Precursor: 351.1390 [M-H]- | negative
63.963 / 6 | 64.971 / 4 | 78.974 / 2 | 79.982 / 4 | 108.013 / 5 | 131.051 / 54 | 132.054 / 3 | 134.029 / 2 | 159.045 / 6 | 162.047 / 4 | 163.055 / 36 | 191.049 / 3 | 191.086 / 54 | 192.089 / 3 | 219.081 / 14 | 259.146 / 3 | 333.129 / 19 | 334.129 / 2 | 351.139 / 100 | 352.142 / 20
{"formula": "C17H24N2O4S", "precursor_ion": "C17H23N2O4S-", "fragments": "333.129 C17H21N2O3S-, 163.055 C5H11N2O2S-, 162.047 C5H10N2O2S-, 159.045 C10H7O2-, 131.051 C9H7O-, 108.013 C2H6NO2S-, 79.982 H2NO2S-, 63.963 O2S-", "smiles": "CCS(=O)(=O)NC1CCN(C(=O)C2(O)Cc3ccccc3C2)CC1", "name": "N-[1-(2-hydroxy-2,3-dihydro-1H-indene-2-carbonyl)piperidin-4-yl]ethane-1-sulfonamide", "instrument": "Bruker timsTOF Pro 2", "collision_energy": "20/40/60 eV combined", "ccs": "188.1"}
